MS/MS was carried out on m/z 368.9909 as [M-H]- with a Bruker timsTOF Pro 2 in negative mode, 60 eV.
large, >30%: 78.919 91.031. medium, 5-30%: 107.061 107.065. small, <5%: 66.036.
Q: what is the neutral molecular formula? C14H15BrN2O3S. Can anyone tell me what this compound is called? 5-bromo-2-methoxy-4-methyl-N-(6-methylpyridin-2-yl)benzene-1-sulfonamide. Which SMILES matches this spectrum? COc1cc(C)c(Br)cc1S(=O)(=O)Nc1cccc(C)n1.
